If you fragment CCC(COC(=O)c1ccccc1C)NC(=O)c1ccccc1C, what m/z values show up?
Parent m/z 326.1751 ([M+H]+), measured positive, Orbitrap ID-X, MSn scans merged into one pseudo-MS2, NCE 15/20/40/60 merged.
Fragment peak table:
190.122|100%; 119.049|79%; 91.054|73%; 65.038|18%; 109.065|6%
